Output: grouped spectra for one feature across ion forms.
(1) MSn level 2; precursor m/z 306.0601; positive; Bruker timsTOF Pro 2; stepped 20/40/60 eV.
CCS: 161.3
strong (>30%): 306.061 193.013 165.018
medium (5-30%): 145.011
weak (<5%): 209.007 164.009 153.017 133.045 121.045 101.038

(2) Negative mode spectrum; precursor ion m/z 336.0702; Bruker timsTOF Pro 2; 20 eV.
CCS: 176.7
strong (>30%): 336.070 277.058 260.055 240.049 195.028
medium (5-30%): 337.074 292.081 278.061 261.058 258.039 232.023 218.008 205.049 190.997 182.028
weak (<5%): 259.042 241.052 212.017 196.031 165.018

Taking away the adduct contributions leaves 337.0790 from 306.0601 as [M+H-CH3OH]+; 337.0775 from 336.0702 as [M-H]-.
Q: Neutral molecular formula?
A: C16H16FNO4S
Q: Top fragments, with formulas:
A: from the [M+H-CH3OH]+ precursor, 209.007 C10H6FO2S+, 193.013 C10H6FOS+, 165.018 C9H6FS+
Q: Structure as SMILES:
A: COCc1c(C(=O)N2CCCC2C(=O)O)sc2cccc(F)c12
